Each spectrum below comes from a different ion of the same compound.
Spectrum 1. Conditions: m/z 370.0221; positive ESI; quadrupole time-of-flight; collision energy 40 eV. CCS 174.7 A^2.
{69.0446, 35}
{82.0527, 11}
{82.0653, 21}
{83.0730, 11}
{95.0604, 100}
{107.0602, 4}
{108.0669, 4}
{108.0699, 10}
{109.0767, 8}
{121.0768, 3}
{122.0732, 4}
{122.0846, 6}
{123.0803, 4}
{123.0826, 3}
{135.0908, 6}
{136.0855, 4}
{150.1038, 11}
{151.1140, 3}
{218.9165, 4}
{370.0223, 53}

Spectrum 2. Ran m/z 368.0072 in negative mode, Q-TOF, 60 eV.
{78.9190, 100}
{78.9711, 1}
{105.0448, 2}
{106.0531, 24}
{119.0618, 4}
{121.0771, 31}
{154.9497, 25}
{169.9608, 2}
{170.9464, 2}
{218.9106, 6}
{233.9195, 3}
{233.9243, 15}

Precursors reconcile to 369.0148 from 370.0221 as [M+H]+, 369.0145 from 368.0072 as [M-H]-.
Elemental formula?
C14H16BrN3O2S
Assign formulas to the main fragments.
from the [M+H]+ precursor, 95.0604 C5H7N2+, 83.0730 C5H9N+, 82.0653 C5H8N+, 82.0527 C4H6N2+, 69.0446 C3H5N2+
What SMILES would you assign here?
O=S(=O)(c1ccc(Br)cc1)N1CCC(c2ncc[nH]2)CC1
